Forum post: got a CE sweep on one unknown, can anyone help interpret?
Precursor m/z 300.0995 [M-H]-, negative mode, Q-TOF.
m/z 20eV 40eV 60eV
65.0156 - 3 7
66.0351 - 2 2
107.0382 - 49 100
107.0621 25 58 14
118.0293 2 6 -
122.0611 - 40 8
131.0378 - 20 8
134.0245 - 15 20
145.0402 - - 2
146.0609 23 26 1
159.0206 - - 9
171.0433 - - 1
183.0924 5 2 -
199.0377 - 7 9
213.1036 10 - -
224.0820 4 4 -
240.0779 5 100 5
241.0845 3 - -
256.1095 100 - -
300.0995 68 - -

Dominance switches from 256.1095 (C14H14N3O2-) to 107.0382 (C6H5NO-) across the collision energy range.
fragments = 256.1095 C14H14N3O2-, 240.0779 C13H10N3O2-, 134.0245 C7H4NO2-, 131.0378 C8H5NO-, 122.0611 C7H8NO-, 107.0621 C6H7N2-, 107.0382 C6H5NO-
formula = C15H15N3O4
smiles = COc1cc(NC(=O)c2cc(C3CC3)[nH]n2)ccc1C(=O)O
name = 4-(5-cyclopropyl-1H-pyrazole-3-amido)-2-methoxybenzoic acid
